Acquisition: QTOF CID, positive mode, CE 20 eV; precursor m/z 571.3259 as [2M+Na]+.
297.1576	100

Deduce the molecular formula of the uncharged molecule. C16H22N2O2
Determine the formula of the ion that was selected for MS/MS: C32H44N4NaO4+
Exercise: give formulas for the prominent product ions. 297.1576 C16H22N2NaO2+
